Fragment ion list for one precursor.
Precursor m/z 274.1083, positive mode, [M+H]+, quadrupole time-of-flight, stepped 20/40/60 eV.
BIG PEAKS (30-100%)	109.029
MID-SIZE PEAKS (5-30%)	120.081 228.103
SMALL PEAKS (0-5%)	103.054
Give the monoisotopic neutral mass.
273.1001
Give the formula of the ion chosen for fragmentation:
C15H16NO4+
Main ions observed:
228.103 C14H14NO2+, 120.081 C8H10N+, 109.029 C6H5O2+
Suggest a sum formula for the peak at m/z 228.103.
C14H14NO2+
Neutral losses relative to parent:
CH2O2 (formic acid (or H2O + CO)) to 228.103
Which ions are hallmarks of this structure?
120.081 = phenylalanine immonium
Which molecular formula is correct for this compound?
C15H15NO4
Determine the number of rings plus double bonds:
9
Detected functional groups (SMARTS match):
carboxylic acid, amide, benzene ring, furan
Annotation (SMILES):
Cc1ccc(C(=O)NC(Cc2ccccc2)C(=O)O)o1
